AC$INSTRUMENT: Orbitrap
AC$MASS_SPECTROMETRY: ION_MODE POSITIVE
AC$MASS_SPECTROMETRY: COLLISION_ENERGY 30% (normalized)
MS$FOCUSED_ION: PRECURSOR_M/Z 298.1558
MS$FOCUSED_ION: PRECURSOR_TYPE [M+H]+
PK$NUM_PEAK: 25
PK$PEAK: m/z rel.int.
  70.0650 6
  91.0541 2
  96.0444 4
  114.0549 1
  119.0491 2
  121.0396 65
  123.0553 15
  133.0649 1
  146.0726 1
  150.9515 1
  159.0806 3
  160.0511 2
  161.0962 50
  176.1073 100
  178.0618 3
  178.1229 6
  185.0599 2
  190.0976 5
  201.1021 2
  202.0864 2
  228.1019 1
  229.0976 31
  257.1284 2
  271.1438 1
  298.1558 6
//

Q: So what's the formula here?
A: C17H19N3O2
Q: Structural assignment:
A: COc1ccc(C2CCCN2C(=O)c2cncnc2C)cc1
